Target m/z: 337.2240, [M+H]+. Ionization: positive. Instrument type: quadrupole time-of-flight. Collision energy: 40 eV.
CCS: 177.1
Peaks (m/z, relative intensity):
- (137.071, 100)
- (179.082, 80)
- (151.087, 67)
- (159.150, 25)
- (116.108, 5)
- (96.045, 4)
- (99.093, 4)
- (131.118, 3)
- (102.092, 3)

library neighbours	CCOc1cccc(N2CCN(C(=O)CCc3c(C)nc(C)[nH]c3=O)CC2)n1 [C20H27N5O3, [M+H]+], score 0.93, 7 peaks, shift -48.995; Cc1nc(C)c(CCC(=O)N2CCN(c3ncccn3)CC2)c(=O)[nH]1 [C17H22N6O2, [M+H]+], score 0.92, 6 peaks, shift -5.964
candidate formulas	C10H28N10OS (-0.3 ppm), C17H28N4O3 (+1.7 ppm), C12H29ClN8O (+4.3 ppm), C17H28F4N2 (-6.4 ppm), C17H31ClF2N2 (+7.0 ppm); 19 CHNOPSFCl formulas within 10 ppm
formula	C17H28N4O3
fragments	179.082 C9H11N2O2+, 151.087 C8H11N2O+, 137.071 C7H9N2O+
groups	amide, methoxy, tertiary amine, pyrimidine
smiles	O=c1[nH]c(C)nc(C)c1CCC(=O)N1CCCN(CCOC)CC1
